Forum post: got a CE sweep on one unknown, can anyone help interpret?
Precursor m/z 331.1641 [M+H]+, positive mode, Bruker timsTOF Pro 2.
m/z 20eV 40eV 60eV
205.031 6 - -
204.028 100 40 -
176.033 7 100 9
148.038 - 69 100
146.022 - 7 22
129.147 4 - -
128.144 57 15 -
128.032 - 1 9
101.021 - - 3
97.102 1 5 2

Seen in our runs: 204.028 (C8H5F3NO2+) tops the low-energy scan, 148.038 (C6H5F3N+) tops the high-energy scan.
- Can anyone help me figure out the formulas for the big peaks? 204.028 C8H5F3NO2+; 176.033 C7H5F3NO+; 148.038 C6H5F3N+; 146.022 C6H3F3N+; 128.144 C8H18N+
- Empirical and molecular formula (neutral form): C16H21F3N2O2
- What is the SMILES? CC1CCC(N(C)C(=O)Cn2cc(C(F)(F)F)ccc2=O)CC1
